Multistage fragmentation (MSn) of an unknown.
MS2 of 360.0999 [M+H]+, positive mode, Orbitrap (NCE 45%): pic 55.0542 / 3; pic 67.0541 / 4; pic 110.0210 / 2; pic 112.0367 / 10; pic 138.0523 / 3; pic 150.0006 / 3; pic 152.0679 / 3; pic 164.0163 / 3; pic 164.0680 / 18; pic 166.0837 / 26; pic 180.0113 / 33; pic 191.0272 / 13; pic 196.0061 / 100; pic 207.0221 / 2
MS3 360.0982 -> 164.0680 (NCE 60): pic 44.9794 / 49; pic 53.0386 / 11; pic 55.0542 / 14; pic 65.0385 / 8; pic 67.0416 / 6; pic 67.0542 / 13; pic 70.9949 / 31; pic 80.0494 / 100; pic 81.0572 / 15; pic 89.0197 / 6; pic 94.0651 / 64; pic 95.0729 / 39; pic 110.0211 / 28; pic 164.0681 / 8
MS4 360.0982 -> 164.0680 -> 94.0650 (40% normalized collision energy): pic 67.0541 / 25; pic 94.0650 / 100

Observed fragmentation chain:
C15H17F3N3O2S+ -(C8H8N2O2S)-> C7H9F3N+ -(CHF3)-> C6H8N+
FORMULA	C15H16F3N3O2S
SMILES	O=C(NCC1CCN(CC(F)(F)F)C1)c1csc(-c2ccoc2)n1
NAME	2-(furan-3-yl)-N-{[1-(2,2,2-trifluoroethyl)pyrrolidin-3-yl]methyl}-1,3-thiazole-4-carboxamide
